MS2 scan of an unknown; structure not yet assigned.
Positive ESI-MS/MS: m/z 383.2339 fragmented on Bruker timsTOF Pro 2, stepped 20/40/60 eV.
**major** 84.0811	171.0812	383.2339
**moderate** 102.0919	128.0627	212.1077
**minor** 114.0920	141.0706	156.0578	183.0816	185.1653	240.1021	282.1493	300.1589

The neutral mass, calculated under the [M+H]+ assumption, is 383.2339 - 1.0073 = 382.2266 Da.
There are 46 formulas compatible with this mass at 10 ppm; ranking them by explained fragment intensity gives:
C23H30N2O3 +2.6 ppm, 100%
C17H31N6O2P +5.3 ppm, 94%
C16H27FN8O2 +6.6 ppm, 93%
C16H30N8OS +0.8 ppm, 92%
C14H32FN6O3P +2.3 ppm, 89%
Formula C23H30N2O3 matches the most product ion signal (+2.6 ppm, 10 rings plus double bonds).
Fragment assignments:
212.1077 C14H14NO+, loss of C9H17NO2
171.0812 C12H11O+, loss of C11H20N2O2
128.0627 C10H8+, loss of C13H23N2O3
102.0919 C5H12NO+, loss of C18H19NO2
84.0811 C5H10N+, loss of C18H21NO3; tetrahydropyridinium (piperidine type)
Solution: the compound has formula C23H30N2O3 and SMILES COc1ccc2cccc(CC(=O)N3CCC(N4CCOC(C)C4)CC3)c2c1.
